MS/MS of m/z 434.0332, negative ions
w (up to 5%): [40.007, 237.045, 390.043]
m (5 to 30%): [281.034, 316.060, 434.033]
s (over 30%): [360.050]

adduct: [M-H]-
neutral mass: 435.0404
formula: C17H14ClN5O5S
fragments: 281.034 C10H9N4O4S-, 237.045 C9H9N4O2S-
groups: carboxylic acid, amide, thioether, benzene ring, pyrimidine, aryl chloride
smiles: c1(CCC(=O)O)nc2c(=O)[nH]c(SCC(=O)Nc3cccc(Cl)c3)nc2[nH]c1=O
instrument: Orbitrap ID-X
collision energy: NCE 20%
